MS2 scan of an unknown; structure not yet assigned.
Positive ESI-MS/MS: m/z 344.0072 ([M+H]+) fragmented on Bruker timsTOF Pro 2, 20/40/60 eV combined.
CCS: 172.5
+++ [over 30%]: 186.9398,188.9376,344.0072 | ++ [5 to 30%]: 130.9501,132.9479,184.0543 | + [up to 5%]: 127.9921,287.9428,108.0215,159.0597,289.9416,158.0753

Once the [M+H]+ adduct is accounted for, M = 344.0072 - 1.0073 = 342.9999 Da.
Allowing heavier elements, C12H14BrN3O2S fits at +2.7 ppm (RDBE 7).
Proposed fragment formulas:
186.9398 C6H4BrO2+, loss of C6H11N3S
184.0543 C7H10N3OS+, loss of C5H5BrO
130.9501 C4H4Br+, loss of C8H11N3O2S
127.9921 C3H2N3OS+, loss of C9H13BrO
Bond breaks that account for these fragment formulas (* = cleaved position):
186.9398 *C(=O)c1oc(Br)cc1C
184.0543 *C(=O)Nc1nnc(C(C)(C)C)s1
127.9921 *C(=O)Nc1nnc(*)s1
It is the C12H14BrN3O2S compound drawn as Cc1cc(Br)oc1C(=O)Nc1nnc(C(C)(C)C)s1.
